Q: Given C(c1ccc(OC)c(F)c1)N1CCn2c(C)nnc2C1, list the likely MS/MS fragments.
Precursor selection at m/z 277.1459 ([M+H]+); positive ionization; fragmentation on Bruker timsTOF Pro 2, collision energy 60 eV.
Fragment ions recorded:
MAJOR (30-100%):
139.0560; 77.0391; 96.0376; 110.0720
MODERATE (5-30%):
105.0339; 137.0830; 109.0455; 124.0326
CCS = 166.9
